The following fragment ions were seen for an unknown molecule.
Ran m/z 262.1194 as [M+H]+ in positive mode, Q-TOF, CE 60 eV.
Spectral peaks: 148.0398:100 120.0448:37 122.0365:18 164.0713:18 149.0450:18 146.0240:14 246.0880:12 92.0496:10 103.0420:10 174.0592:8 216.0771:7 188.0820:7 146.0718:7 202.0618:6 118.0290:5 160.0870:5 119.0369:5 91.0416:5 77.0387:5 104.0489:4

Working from [M+H]+: M = 262.1194 - 1.0073 = 261.1121 Da.
Exam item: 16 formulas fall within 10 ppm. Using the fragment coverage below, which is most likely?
C13H15N3O3 +3.0 ppm, 90%
C8H16ClN7O +6.3 ppm, 54%
C11H12FN7 -6.5 ppm, 22%
C7H16N7O2P +6.9 ppm, 83%
Best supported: C13H15N3O3, mass error +3.0 ppm, RDBE 8.
Product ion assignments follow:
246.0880 C12H12N3O3+, loss of CH4
216.0771 C11H10N3O2+, loss of C2H6O
188.0820 C10H10N3O+, loss of C3H6O2 (methyl acetate or propionic acid)
146.0718 C8H8N3+, loss of C5H8O3
122.0365 C5H4N3O+, loss of C8H12O2
Interpreted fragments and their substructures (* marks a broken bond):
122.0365 *c1nnc2n1CCOC2
Identified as COc1ccc(-c2nnc3n2CCOC3)cc1OC (molecular formula C13H15N3O3).
